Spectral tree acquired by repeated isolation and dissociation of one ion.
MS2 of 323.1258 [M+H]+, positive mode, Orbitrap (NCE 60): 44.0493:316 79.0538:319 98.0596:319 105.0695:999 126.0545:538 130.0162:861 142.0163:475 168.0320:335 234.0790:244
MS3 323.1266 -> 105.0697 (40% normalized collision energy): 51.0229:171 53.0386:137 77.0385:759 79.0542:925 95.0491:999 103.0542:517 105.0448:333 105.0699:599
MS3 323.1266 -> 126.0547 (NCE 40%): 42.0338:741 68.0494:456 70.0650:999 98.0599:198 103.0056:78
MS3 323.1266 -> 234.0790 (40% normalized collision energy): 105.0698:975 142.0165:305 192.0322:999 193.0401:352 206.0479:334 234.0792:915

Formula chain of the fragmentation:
C15H20ClN4O2+ -(C7H11ClN4O2)-> C8H9+
C15H20ClN4O2+ -(C9H12ClN3)-> C6H8NO2+
C15H20ClN4O2+ -(C3H7NO2)-> C12H13ClN3+
formula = C15H19ClN4O2
smiles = CN1CC2(CC3CCC(C2)N3c2ncc(Cl)cn2)OCC1=O
